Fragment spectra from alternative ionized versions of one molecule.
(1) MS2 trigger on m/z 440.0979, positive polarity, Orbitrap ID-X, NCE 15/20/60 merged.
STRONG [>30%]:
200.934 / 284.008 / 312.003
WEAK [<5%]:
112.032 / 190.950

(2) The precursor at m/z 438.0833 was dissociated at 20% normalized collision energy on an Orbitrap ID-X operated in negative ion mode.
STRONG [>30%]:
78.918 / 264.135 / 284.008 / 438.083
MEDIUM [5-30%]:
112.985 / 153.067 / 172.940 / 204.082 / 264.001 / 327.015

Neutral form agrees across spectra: 439.0906 from 440.0979 as [M+H]+, 439.0906 from 438.0833 as [M-H]-.
Composition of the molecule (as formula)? C19H23BrFN3O3. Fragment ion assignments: from the [M+H]+ precursor, 312.003 C13H12BrFNO2+, 284.008 C12H12BrFNO+, 200.934 C7H3BrFO+. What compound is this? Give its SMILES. CC1CCNC(=O)C1NC(=O)C1CCCCN1C(=O)c1ccc(Br)c(F)c1.
